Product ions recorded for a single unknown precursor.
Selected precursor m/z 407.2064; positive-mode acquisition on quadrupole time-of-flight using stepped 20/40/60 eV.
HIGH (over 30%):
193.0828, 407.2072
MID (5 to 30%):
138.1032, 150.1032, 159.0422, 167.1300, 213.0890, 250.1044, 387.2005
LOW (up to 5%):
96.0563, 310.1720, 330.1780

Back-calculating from [M+H]+, 407.2064 - 1.0073 yields a neutral mass of 406.1991 Da.
Elemental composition C21H25F3N4O (+2.7 ppm, RDBE 10), picked from 102 formulas within 10 ppm.
Product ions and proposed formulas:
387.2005 C21H25F2N4O+, loss of hydrogen fluoride (FH)
250.1044 C14H14F2NO+, loss of C7H12FN3
213.0890 C12H12F3+, loss of C9H14N4O
193.0828 C12H11F2+, loss of C9H15FN4O
159.0422 C8H6F3+, loss of C13H20N4O
Conclusion: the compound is O=C(NCc1nnc2n1CCCCC2)C1(c2cccc(C(F)(F)F)c2)CCCC1, formula C21H25F3N4O.
